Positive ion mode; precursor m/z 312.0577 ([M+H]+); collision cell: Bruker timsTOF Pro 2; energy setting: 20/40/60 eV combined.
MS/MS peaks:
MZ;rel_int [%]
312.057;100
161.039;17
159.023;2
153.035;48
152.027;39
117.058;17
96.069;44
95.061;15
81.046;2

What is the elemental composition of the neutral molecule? C13H14ClN3O2S. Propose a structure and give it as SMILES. O=S(=O)(c1c(C)n[nH]c1C)N1CCc2c(Cl)cccc21.
